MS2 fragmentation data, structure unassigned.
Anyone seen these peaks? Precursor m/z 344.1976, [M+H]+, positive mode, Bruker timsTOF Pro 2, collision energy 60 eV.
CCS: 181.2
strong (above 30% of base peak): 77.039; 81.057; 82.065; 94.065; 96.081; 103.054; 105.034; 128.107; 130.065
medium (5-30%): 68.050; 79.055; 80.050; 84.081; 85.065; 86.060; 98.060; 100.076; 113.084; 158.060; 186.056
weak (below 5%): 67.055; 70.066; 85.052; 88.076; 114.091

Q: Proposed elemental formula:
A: C19H25N3O3
Q: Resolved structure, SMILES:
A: COC1CC(CN(C)C(=O)c2nc(C)oc2-c2ccccc2)N(C)C1
